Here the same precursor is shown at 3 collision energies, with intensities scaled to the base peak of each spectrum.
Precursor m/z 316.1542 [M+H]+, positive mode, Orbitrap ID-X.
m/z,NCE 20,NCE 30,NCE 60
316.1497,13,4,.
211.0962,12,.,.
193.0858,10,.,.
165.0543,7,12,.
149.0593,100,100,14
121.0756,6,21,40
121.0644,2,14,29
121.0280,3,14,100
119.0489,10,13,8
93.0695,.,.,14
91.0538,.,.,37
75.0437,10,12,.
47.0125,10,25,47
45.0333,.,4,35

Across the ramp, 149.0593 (C9H9O2+) is the base peak at the low end and 121.0280 (C7H5O2+) at the high end.
fragments	193.0858 C11H13O3+, 165.0543 C9H9O3+, 149.0593 C9H9O2+, 121.0644 C8H9O+, 121.0280 C7H5O2+, 119.0489 C8H7O+, 93.0695 C7H9+, 91.0538 C7H7+
formula	C18H21NO4
smiles	COc1ccc(C2(CNC(=O)c3ccco3)CCOCC2)cc1
